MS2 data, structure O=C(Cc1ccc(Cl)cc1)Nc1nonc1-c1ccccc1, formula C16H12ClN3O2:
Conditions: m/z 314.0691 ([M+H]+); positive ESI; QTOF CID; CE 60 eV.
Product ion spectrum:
125.0157 999
77.0386 404
89.0387 186
103.0418 114
98.9998 89
105.0337 85
CCS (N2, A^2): 163.1
